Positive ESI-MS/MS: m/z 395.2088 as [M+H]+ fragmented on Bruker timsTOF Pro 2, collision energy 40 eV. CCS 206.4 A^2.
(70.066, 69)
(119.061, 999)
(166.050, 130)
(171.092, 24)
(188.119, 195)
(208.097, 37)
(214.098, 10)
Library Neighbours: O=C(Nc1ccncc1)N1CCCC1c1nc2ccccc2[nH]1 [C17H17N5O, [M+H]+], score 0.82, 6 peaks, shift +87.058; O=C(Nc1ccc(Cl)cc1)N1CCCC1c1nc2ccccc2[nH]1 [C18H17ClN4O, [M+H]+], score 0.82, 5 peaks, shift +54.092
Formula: C22H26N4O3
Name: propan-2-yl 5-[2-(1H-1,3-benzodiazol-2-yl)pyrrolidine-1-carbonyl]-2,4-dimethyl-1H-pyrrole-3-carboxylate
Smiles: Cc1[nH]c(C(=O)N2CCCC2c2nc3ccccc3[nH]2)c(C)c1C(=O)OC(C)C
